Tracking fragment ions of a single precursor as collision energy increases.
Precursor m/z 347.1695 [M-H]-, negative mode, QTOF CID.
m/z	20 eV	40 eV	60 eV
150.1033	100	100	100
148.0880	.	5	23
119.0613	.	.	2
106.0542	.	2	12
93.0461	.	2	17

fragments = 150.1033 C8H12N3-; 148.0880 C8H10N3-; 106.0542 C6H6N2-; 93.0461 C5H5N2-
formula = C18H22F2N4O
smiles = C(=O)(NCC(C)c1ccc(F)cc1F)N1CCC(c2c[nH]cn2)CC1
name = N-[2-(2,4-difluorophenyl)propyl]-4-(1H-imidazol-4-yl)piperidine-1-carboxamide
